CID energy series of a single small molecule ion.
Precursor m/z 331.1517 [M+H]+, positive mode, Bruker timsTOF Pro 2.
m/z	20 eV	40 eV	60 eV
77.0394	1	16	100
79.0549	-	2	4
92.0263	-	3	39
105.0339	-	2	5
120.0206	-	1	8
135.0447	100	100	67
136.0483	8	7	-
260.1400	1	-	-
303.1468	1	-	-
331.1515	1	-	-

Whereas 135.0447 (C8H7O2+) is the most intense fragment under gentle conditions, 77.0394 (C6H5+) prevails under harsh ones.
{"fragments": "135.0447 C8H7O2+, 77.0394 C6H5+", "formula": "C15H18N6O3", "name": "1-[4-(2-methoxybenzoyl)piperazin-1-yl]-2-(1H-1,2,3,4-tetrazol-1-yl)ethan-1-one", "smiles": "c1cccc(OC)c1C(=O)N1CCN(C(=O)Cn2cnnn2)CC1"}
